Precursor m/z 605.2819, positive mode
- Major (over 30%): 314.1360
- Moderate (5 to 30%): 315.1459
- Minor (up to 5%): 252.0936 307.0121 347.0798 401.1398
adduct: [2M+Na]+
formula: C16H21NO4
fragments: 314.1360 C16H21NNaO4+
instrument: Bruker timsTOF Pro 2
collision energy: 40 eV
ccs: 224.1
